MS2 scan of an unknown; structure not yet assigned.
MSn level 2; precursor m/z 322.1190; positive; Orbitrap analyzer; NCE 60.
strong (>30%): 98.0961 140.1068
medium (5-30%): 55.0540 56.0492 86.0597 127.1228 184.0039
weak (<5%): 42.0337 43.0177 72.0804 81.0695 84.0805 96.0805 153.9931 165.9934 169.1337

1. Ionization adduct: [M+H]+
2. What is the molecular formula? C13H18F3N3OS
3. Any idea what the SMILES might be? CC(=O)N1CCN(Cc2ncc(C(F)(F)F)s2)C(C)(C)C1
